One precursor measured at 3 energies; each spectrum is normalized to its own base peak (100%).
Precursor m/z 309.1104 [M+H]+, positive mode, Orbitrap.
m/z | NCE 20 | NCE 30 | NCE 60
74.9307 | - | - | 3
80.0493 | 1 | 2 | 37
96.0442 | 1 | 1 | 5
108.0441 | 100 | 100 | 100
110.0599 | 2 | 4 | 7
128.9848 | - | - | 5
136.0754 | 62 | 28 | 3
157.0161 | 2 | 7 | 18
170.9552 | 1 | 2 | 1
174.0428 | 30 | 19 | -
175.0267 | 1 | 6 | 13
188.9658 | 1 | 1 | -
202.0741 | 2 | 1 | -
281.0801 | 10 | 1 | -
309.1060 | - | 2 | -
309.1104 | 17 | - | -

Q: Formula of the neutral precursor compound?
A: C14H17ClN4O2
Q: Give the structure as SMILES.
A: CCOc1ncccc1CNC(=O)c1nn(CC)cc1Cl
Q: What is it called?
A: 4-CHLORO-N-[(2-ETHOXYPYRIDIN-3-YL)METHYL]-1-ETHYL-1H-PYRAZOLE-3-CARBOXAMIDE
